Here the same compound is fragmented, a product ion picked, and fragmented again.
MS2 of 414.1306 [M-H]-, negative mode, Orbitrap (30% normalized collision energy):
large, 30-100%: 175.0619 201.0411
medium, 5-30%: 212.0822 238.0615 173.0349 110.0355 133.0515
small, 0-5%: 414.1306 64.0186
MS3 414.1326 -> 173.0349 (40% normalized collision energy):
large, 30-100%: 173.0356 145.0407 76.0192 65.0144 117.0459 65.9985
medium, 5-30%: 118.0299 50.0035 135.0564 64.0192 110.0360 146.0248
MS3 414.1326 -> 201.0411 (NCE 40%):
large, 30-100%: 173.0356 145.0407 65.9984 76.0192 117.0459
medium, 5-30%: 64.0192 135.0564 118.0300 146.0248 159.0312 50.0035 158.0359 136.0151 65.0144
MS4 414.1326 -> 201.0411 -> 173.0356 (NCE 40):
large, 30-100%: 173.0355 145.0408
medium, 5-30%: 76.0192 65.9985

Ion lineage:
C21H16N7O3- -(C12H11N3O)-> C9H5N4O2- -(N2)-> C9H5N2O2-
formula	C21H17N7O3
smiles	O=C(Nc1cccc(C(=O)Nc2ccncc2)c1)c1cnn(-c2ccc(=O)[nH]n2)c1C
